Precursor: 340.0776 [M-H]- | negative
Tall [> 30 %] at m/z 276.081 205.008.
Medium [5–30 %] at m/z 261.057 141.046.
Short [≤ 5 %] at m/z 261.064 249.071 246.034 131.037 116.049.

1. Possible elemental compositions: C14H16FN3O4S (+0.9 ppm), C13H18ClF2NO5 (+2.1 ppm), C17H15N3O3S (+4.3 ppm), C10H15F3N5O3P (-4.6 ppm), C13H19Cl2F2N3O (-7.2 ppm); 84 CHNOPSFCl formulas within 10 ppm
2. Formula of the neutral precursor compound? C14H16FN3O4S
3. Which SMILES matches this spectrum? CC(C)c1nn(C)cc1NS(=O)(=O)c1cccc(C(=O)O)c1F
4. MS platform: Bruker timsTOF Pro 2
5. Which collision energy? 20/40/60 eV combined
6. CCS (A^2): 172.4
